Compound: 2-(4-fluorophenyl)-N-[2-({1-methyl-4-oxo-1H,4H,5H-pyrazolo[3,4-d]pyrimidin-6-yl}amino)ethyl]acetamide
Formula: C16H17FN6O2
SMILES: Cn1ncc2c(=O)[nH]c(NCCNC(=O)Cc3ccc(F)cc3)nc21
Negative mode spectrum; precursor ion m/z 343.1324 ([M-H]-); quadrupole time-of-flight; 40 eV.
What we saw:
ABUNDANT (above 30% of base peak): 207.100 [C8H11N6O-]
LESS ABUNDANT (5-30%): 84.057 164.058 [C6H6N5O-] 190.074 [C8H8N5O-]
